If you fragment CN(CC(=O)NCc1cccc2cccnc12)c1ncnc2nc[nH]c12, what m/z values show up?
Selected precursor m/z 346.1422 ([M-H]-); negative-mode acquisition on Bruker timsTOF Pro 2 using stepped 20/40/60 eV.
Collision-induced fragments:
S > 30 %: 346.1431 [C18H16N7O-]
M 5–30 %: 117.0208 [C5HN4-] / 118.0288 / 133.0392 / 146.0472 [C6H4N5-] / 148.0625 [C6H6N5-] / 160.0630 [C7H6N5-] / 162.0787 [C7H8N5-] / 173.0343 [C7H3N5O-] / 188.0576 [C8H6N5O-]
W ≤ 5 %: 133.0523 [C6H5N4-] / 145.0388 / 147.0548
